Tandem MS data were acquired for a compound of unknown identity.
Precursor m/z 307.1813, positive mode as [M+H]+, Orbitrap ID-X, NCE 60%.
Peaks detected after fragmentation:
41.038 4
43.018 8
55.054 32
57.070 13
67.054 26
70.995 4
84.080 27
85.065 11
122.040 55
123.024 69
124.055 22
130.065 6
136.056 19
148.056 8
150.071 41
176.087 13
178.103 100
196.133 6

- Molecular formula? C17H23FN2O2
- Translate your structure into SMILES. c1(F)ccccc1N1CCCC(NC(=O)C2CCOCC2)C1
